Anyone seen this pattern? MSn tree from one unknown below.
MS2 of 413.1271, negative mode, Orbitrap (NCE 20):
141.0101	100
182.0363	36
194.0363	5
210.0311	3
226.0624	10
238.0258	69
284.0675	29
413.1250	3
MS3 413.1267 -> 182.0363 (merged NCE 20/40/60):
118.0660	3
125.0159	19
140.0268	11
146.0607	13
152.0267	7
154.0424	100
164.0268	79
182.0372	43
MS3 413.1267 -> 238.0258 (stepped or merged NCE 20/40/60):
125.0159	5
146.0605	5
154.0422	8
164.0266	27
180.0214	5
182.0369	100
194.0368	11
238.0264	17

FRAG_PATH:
C22H22ClN2O4- -(C10H16ClN2O2)-> C12H6O2-
C22H22ClN2O4- -(C11H13NO)-> C11H9ClNO3-
{"adduct": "[M-H]-", "formula": "C22H23ClN2O4", "smiles": "CCOC(=O)C(Cc1c[nH]c2ccccc12)NC(=O)COc1ccc(Cl)c(C)c1"}
